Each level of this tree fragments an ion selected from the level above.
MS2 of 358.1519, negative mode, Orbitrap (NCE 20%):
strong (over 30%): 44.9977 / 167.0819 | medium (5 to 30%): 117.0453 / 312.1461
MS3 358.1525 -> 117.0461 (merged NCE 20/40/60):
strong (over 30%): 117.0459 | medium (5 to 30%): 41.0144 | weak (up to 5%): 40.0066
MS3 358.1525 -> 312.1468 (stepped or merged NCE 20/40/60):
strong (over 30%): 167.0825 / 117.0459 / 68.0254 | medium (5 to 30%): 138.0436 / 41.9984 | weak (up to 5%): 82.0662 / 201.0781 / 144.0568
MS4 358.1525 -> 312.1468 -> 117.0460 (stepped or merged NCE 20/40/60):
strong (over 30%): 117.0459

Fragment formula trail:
C17H20N5O4- -(C10H15N3O4)-> C7H5N2-
C17H20N5O4- -(CH2O2)-> C16H18N5O2- -(C9H13N3O2)-> C7H5N2-
Ionized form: [M+HCOO]-. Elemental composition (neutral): C16H19N5O2. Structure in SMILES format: CNC(=O)C1CCCCN1C(=O)c1ccc(-n2cnnc2)cc1.
